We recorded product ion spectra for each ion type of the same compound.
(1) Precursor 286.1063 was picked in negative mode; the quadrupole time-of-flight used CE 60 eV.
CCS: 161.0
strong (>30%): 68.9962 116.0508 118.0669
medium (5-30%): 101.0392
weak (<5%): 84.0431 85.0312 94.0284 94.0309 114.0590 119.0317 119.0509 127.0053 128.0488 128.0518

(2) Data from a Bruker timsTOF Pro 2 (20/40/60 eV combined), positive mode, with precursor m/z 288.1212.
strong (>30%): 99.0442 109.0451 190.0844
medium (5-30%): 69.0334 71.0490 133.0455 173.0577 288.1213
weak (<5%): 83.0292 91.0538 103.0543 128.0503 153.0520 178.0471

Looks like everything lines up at 287.1136 from 286.1063 as [M-H]-, 287.1139 from 288.1212 as [M+H]+ neutral.
Q: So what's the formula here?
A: C14H16F3NO2
Q: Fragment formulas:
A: from the [M-H]- precursor, 128.0488 C9H6N-, 116.0508 C8H6N-, 101.0392 C8H5-, 94.0284 C5H4NO-, 68.9962 CF3-
Q: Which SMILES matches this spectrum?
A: O=C(NC(Cc1ccccc1)C(F)(F)F)C1CCOC1
Q: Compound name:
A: N-(1,1,1-trifluoro-3-phenylpropan-2-yl)oxolane-3-carboxamide
